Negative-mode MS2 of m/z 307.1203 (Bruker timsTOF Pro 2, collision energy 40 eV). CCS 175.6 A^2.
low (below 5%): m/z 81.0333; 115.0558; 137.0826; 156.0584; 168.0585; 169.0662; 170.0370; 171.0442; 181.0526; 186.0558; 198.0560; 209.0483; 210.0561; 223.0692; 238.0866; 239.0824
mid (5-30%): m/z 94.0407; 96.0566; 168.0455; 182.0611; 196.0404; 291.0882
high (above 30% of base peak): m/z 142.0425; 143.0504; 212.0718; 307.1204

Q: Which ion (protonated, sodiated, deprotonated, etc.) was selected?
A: [M-H]-
Q: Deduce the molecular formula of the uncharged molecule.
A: C17H16N4O2
Q: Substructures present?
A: amide, phenol, benzene ring
Q: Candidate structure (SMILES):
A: CC1c2nncn2CCN1C(=O)c1cccc2cc(O)ccc12
